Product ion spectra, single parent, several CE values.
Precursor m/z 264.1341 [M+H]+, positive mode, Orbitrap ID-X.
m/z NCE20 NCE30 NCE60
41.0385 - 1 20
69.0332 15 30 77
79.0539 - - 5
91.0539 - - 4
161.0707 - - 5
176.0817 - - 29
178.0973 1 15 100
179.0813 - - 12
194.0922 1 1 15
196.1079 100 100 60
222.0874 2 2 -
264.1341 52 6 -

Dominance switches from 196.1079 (C9H14N3O2+) to 178.0973 (C9H12N3O+) across the collision energy range.
1. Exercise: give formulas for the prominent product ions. 196.1079 C9H14N3O2+; 194.0922 C9H12N3O2+; 179.0813 C9H11N2O2+; 178.0973 C9H12N3O+; 176.0817 C9H10N3O+; 69.0332 C4H5O+; 41.0385 C3H5+
2. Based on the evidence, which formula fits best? C13H17N3O3
3. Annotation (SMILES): O=C(O)c1cc(C2CCN(C(=O)C3CC3)CC2)[nH]n1
